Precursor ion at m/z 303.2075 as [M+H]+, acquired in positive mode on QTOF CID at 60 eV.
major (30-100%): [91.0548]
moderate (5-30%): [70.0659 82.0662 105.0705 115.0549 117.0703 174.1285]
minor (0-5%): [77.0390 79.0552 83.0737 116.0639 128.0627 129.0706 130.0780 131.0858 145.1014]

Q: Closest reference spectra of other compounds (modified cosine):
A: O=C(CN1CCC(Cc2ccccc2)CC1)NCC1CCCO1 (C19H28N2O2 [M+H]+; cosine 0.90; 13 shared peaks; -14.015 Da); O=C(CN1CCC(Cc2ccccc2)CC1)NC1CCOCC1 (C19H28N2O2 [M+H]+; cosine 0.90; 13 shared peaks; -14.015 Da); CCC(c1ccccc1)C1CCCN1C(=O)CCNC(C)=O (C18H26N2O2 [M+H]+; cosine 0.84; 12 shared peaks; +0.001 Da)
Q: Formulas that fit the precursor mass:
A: C11H26N8S (+0.4 ppm), C15H27FN2O3 (-1.1 ppm), C18H26N2O2 (+2.6 ppm), C16H31O3P (-2.8 ppm), C11H23FN8O (+7.7 ppm); 11 CHNOPSFCl formulas within 10 ppm
Q: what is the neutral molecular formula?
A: C18H26N2O2
Q: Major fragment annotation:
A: 174.1285 C12H16N+, 129.0706 C10H9+, 117.0703 C9H9+, 115.0549 C9H7+, 105.0705 C8H9+, 91.0548 C7H7+, 82.0662 C5H8N+, 70.0659 C4H8N+
Q: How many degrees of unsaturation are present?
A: 7
Q: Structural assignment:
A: O=C(CCN1CCCC1Cc1ccccc1)N1CCOCC1
Q: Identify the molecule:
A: 3-(2-benzylpyrrolidin-1-yl)-1-(morpholin-4-yl)propan-1-one
